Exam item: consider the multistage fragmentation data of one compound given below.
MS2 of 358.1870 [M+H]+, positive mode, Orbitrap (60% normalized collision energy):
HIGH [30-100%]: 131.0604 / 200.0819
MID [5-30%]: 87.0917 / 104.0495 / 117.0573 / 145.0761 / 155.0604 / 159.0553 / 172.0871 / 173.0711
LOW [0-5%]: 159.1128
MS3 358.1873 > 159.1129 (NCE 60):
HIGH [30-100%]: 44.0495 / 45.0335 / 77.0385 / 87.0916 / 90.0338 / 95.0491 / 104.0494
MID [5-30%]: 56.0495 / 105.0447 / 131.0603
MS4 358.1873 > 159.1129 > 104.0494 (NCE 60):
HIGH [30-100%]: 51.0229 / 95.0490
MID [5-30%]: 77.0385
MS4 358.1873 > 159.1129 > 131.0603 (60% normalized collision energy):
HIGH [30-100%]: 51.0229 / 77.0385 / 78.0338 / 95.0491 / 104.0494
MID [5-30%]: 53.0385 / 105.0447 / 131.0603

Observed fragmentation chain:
C18H24N5O3+ -(C11H9N3O)-> C7H15N2O2+ -(H9NO2)-> C7H6N+
1. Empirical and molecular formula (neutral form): C18H23N5O3
2. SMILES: C1CN(C(=O)C(C)O)CCN1C(=O)Nc1ccccc1-n1ccc(C)n1
